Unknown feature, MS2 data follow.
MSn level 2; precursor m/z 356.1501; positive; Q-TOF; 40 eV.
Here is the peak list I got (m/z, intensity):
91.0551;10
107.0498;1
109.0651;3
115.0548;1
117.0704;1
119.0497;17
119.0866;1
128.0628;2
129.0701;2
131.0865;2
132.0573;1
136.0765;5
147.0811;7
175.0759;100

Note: [M+H]+ assumed; M = 356.1501 - 1.0073 = 355.1428 Da.
Mass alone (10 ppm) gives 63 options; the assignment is C20H21NO5, error +2.4 ppm, RDBE 11.
Interpreting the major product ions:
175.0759 C11H11O2+, loss of C9H11NO3
147.0811 C10H11O+, loss of C10H11NO4
136.0765 C8H10NO+, loss of C12H12O4
119.0497 C8H7O+, loss of C12H15NO4
91.0551 C7H7+, loss of C13H15NO5; benzyl/tropylium
Assign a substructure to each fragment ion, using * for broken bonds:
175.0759 *C(=O)c1cccc(C2CCOC2)c1
147.0811 *c1cccc(C2CCOC2)c1
136.0765 *NC(*)c1cccc(OC)c1
119.0497 *C(*)c1cccc(OC)c1
Identified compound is (2S)-2-(3-methoxyphenyl)-2-{[3-(oxolan-3-yl)phenyl]formamido}acetic acid; C20H21NO5; C1OCCC1c1cccc(C(=O)NC(C(=O)O)c2cccc(OC)c2)c1
